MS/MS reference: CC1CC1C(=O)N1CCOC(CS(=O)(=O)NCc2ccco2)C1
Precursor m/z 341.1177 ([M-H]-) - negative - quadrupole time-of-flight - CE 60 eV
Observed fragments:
(63.9630,100) O2S-, (67.0186,6) C4H3O-, (70.0314,3) C3H4NO-, (77.9654,14) NO2S-, (78.9871,9) CH3O2S-, (79.9809,4) H2NO2S-, (80.9647,5), (84.0106,5) C3H2NO2-, (86.9913,6) C3H3OS-, (93.9971,3) CH4NO2S-, (94.0316,14) C2H8NOS-, (98.0611,5) C5H8NO-, (99.0455,74) C5H7O2-, (106.0676,2) C7H8N-, (114.9853,27) C4H3O2S-, (140.0716,23) C7H10NO2-, (141.9970,8) C5H4NO2S-, (151.0886,4), (152.0713,16) C8H10NO2-, (160.0080,9) C5H6NO3S-
